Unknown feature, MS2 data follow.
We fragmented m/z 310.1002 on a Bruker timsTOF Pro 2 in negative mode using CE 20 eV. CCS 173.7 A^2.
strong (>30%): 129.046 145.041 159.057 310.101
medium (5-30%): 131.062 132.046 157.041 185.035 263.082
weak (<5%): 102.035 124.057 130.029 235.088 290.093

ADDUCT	[M-H]-
FORMULA	C17H14FN3O2
SMILES	Cc1cccc(NC(=O)Cn2ncc(=O)c3ccccc32)c1F
NAME	N-(2-fluoro-3-methylphenyl)-2-(4-oxo-1,4-dihydrocinnolin-1-yl)acetamide
